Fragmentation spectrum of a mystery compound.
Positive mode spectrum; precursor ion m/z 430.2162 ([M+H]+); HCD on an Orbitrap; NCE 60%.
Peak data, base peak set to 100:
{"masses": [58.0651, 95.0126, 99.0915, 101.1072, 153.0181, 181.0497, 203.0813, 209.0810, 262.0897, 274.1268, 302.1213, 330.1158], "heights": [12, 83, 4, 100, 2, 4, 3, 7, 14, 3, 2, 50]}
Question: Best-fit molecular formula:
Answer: C23H31N3O3S
Question: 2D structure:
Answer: CN1CCN(C(=O)c2c(NC(=O)c3ccco3)sc3c2CCC(C(C)(C)C)C3)CC1
